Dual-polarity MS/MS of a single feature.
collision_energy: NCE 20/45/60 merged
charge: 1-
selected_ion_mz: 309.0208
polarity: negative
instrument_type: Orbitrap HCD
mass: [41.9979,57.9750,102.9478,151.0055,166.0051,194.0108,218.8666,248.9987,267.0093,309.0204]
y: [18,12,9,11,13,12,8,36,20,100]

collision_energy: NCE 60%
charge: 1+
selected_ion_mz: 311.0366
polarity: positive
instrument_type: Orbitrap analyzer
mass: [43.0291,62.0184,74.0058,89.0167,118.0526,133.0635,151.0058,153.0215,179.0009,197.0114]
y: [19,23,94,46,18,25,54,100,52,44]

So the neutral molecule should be 310.0281 from 309.0208 as [M-H]-; 310.0293 from 311.0366 as [M+H]+.
Q: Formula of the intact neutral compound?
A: C12H11ClN4O2S
Q: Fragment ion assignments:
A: from the [M-H]- precursor, 267.0093 C10H8ClN4OS-, 248.9987 C10H6ClN4S-, 41.9979 CNO-
Q: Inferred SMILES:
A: CSc1nc(=O)c(-c2cc(Cl)ccc2NC(C)=O)n[nH]1
